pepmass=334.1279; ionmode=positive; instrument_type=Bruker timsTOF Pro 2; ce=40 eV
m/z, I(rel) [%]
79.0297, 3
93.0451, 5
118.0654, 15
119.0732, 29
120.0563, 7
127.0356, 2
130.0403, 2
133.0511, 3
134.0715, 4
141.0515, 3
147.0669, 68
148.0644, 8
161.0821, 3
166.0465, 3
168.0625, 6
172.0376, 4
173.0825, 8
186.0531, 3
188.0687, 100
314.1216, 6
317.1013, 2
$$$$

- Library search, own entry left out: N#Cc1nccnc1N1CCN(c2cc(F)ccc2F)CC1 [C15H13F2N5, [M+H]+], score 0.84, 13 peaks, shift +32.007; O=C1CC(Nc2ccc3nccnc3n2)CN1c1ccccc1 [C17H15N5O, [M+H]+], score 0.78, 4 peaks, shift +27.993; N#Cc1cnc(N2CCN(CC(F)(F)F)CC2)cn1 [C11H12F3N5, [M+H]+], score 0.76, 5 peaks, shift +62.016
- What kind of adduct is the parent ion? [M+H]+
- Mass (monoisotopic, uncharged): 333.1201
- Composition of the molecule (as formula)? C16H14F3N5
- What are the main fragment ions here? 188.0687 C9H9F3N+; 147.0669 C7H7N4+; 118.0654 C8H8N+
- Which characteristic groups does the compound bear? aniline nitrogen; nitrile; benzene ring; piperazine; trifluoromethyl
- SMILES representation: N#Cc1nccnc1N1CCN(c2ccc(C(F)(F)F)cc2)CC1
